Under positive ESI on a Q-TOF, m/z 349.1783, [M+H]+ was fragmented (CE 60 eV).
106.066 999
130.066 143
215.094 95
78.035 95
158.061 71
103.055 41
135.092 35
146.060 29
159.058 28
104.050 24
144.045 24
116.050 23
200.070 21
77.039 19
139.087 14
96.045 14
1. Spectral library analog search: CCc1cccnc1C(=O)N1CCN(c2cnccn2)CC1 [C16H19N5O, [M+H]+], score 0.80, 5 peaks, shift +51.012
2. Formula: C19H20N6O
3. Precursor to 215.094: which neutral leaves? C8H10N2
4. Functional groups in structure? secondary amine; benzene ring; pyridine; pyrimidine
5. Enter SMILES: Cc1ccc2c(c1)c(=O)n(C)c1nnc(CNC(C)c3ccccn3)n21
